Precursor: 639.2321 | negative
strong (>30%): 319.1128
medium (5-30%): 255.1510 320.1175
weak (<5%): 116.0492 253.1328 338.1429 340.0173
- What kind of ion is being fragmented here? [2M-H]-
- Which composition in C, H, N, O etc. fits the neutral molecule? C16H20N2O3S
- Annotate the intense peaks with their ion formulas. 255.1510 C16H19N2O-
- Canonical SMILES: O=C(NCCC1CCS(=O)(=O)CC1)c1cc2ccccc2[nH]1
- Instrument: Bruker timsTOF Pro 2
- Energy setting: stepped 20/40/60 eV
- CCS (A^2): 239.2
